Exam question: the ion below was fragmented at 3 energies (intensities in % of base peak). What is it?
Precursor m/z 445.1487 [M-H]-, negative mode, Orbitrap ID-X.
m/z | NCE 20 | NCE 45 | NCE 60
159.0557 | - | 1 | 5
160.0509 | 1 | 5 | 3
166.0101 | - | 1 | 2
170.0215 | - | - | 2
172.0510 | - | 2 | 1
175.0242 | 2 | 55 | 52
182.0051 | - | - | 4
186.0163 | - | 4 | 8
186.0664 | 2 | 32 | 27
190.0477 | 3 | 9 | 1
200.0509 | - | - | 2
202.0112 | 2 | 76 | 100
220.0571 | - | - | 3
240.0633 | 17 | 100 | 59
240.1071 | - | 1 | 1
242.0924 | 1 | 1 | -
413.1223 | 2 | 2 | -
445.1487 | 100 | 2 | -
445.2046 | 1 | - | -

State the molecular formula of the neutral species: C22H21F3N4O3. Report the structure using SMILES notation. COc1ccc(C(F)(F)F)cc1NC(=O)C1CCCN(c2ccc(-c3ccco3)nn2)C1.
